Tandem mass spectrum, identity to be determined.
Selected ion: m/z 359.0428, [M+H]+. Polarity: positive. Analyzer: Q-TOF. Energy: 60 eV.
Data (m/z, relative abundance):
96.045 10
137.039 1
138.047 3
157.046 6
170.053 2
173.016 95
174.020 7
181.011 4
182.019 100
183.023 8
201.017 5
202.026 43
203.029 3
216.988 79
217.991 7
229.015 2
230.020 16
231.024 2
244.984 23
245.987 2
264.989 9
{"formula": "C18H12ClFN2OS", "groups": "amide, benzene ring, pyridine, aryl fluoride, aryl chloride", "smiles": "O=C(Nc1ccncc1)c1c(F)cccc1Sc1ccc(Cl)cc1"}
